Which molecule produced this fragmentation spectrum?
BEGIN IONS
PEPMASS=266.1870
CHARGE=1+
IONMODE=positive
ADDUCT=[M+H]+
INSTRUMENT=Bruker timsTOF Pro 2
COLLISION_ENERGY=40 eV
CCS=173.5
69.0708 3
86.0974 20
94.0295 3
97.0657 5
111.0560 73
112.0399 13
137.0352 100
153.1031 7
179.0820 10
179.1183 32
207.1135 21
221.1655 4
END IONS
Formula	C14H23N3O2
Smiles	CCCOc1cncc(NC(=O)C(C)(N)CCC)c1
